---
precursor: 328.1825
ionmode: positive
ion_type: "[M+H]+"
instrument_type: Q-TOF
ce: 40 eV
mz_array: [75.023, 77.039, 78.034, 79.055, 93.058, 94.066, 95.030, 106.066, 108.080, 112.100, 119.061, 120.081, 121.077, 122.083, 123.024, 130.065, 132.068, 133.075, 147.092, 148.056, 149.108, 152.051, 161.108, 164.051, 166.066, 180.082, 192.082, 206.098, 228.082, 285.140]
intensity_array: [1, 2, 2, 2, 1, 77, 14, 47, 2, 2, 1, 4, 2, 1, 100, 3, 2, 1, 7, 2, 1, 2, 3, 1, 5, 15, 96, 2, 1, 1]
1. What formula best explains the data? C19H22FN3O
2. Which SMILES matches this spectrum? Cc1cnccc1CN1CCCN(C(=O)c2cccc(F)c2)CC1
